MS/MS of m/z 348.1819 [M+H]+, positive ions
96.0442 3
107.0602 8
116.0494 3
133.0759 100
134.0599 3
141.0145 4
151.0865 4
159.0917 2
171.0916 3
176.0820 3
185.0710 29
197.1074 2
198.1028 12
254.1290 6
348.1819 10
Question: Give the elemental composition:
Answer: C20H21N5O
Question: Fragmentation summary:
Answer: 254.1290 C15H16N3O+; 198.1028 C12H12N3+; 185.0710 C11H9N2O+; 176.0820 C9H10N3O+; 133.0759 C8H9N2+; 107.0602 C6H7N2+; 96.0442 C5H6NO+
Question: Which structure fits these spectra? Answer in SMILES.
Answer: CN(C(=O)c1cc(-c2ccccc2)nn1C)C1CN(c2ccccn2)C1
Question: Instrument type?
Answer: Orbitrap ID-X
Question: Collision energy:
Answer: NCE 45%
